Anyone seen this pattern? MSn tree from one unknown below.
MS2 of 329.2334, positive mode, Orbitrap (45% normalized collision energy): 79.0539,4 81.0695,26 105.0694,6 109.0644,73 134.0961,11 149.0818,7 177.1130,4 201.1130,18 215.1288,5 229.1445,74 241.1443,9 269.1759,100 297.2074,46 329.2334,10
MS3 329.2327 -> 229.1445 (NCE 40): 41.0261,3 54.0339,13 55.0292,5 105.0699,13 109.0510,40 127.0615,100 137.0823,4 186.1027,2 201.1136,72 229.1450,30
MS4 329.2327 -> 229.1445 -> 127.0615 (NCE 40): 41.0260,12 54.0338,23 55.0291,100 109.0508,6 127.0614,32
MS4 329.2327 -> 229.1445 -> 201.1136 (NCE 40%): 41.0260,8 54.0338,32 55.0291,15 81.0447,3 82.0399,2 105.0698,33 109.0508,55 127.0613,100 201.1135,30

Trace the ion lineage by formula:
C19H29N4O+ -(C6H12O)-> C13H17N4+ -(C2H4)-> C11H13N4+
- Ion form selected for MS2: [M+H]+
- Molecular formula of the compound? C19H28N4O
- Structure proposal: C1CCN(c2nnc(Cc3ccccc3C)n2CC)CC1(C)OC
